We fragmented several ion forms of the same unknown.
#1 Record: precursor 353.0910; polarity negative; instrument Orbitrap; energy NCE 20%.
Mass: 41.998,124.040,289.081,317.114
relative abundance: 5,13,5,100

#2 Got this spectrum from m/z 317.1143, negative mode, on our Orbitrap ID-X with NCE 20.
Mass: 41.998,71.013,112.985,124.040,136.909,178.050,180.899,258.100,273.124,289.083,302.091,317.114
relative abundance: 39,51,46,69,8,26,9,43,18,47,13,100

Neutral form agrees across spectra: 318.1216 from 353.0910 as [M+Cl]-; 318.1216 from 317.1143 as [M-H]-.
{"formula": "C16H18N2O5", "fragments": "from the [M+Cl]- precursor, 317.114 C16H17N2O5-; 41.998 CNO-", "smiles": "COc1cc(C(=O)Nc2onc3c2CCC3)cc(OC)c1OC"}
